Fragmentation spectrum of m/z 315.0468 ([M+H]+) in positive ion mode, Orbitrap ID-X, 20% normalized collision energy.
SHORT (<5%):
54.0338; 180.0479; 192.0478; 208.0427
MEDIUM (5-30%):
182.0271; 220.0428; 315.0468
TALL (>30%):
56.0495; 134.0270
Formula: C12H14N2O4S2
Fragments: 182.0271 C8H8NO2S+; 134.0270 C4H8NO2S+; 56.0495 C3H6N+
Rdbe: 7
Smiles: c1cc(OC)c2nc(OC3CN(S(C)(=O)=O)C3)sc2c1
